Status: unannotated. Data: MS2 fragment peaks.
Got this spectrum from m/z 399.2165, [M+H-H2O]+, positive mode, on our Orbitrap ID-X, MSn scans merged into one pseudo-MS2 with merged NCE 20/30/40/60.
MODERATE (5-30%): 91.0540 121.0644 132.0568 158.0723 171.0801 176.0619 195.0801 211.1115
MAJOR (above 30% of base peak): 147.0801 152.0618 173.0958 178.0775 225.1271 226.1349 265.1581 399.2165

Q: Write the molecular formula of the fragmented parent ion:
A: C24H31O5+
Q: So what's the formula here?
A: C24H32O6
Q: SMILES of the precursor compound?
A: O1C(C)(C)OC2CC3C4CCC5=CC(=O)C=CC5(C)C4C(O)CC3(C)C12C(=O)CO
Q: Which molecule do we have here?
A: Desonide
